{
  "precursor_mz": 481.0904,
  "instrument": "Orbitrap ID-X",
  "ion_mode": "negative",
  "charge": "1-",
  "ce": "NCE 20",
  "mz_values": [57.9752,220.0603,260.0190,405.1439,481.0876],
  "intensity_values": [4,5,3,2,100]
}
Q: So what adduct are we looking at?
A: [M-H]-
Q: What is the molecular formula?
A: C24H22N2O5S2
Q: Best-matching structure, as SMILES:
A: CC(=Cc1ccccc1)C=C1SC(=S)N(CCCC(=O)Nc2ccc(C(=O)O)c(O)c2)C1=O
